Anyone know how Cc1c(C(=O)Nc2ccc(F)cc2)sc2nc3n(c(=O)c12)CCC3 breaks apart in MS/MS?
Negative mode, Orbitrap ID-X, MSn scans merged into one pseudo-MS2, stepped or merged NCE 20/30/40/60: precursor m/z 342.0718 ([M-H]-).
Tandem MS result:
342.072 147 C17H13FN3O2S-
249.034 22
205.044 999 C10H9N2OS-
203.028 21 C10H7N2OS-
145.077 476
108.999 69
94.996 200
93.988 27
77.027 75
70.996 383
63.024 38
